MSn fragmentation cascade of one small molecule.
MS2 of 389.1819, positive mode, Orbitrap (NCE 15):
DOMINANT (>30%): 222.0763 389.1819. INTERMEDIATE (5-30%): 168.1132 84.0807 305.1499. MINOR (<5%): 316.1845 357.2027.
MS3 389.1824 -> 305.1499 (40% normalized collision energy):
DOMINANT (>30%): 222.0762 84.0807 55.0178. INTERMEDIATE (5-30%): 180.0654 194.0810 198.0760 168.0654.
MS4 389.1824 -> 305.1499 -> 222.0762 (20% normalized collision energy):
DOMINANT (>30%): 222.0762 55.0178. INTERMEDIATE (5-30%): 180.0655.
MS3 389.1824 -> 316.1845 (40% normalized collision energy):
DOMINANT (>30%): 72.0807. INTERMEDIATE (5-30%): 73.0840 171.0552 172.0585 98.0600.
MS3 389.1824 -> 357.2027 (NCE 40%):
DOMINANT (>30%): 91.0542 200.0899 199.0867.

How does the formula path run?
C19H25N4O5+ -(C3H4N2O)-> C16H21N2O4+ -(C5H9N)-> C11H12NO4+
{"adduct": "[M+H]+", "formula": "C19H24N4O5", "smiles": "Cc1noc(C2CCCCN2C(=O)CCN2C(=O)C3C4CCC(O4)C3C2=O)n1"}
